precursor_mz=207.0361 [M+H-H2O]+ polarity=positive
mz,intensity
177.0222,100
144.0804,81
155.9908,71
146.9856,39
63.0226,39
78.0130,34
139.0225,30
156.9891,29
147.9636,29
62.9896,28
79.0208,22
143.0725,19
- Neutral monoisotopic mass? 224.0397
- Formulas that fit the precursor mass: C10H6F2N2O2 (-1.5 ppm), C5H7ClF2N6 (+2.3 ppm), C6H13N2O3PS (+4.2 ppm), C12H10ClFO (-4.6 ppm); 9 CHNOPSFCl formulas within 5 ppm
- Best-fit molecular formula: C10H6F2N2O2
- Common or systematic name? 1-(2,6-difluorophenyl)-1H-pyrazole-3-carboxylic acid
- Proposed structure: c1(-n2ccc(C(=O)O)n2)c(F)cccc1F
- MS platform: Orbitrap ID-X
- Which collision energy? stepped or merged NCE 15/20/60
